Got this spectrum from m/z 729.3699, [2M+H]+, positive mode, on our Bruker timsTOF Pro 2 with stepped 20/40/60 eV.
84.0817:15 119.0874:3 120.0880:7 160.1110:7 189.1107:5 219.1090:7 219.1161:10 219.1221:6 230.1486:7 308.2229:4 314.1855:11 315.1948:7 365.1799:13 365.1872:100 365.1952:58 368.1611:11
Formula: C19H28N2O3S
Fragments: 219.1161 C9H19N2O2S+, 160.1110 C11H14N+, 84.0817 C5H10N+
Groups: amide, sulfone, tertiary amine, benzene ring, piperidine
Smiles: Cc1ccc(C)c(CC(=O)N2CCC(N3CCS(=O)(=O)CC3)CC2)c1
